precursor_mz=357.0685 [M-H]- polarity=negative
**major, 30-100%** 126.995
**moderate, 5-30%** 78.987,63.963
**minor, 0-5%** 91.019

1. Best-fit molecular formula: C15H19ClN2O4S
2. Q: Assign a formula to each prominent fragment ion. 126.995 C6H4ClO-, 78.987 CH3O2S-, 63.963 O2S-
3. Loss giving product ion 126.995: C9H14N2O3S
4. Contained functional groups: sulfone; urea; benzene ring; pyrrolidine; aryl chloride
5. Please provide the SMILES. O=C(NC1CCS(=O)(=O)C1)N1CCC(Oc2ccc(Cl)cc2)C1
6. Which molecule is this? 3-(4-chlorophenoxy)-N-(1,1-dioxo-1lambda6-thiolan-3-yl)pyrrolidine-1-carboxamide
7. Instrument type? Bruker timsTOF Pro 2
8. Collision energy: 60 eV
9. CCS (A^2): 188.4
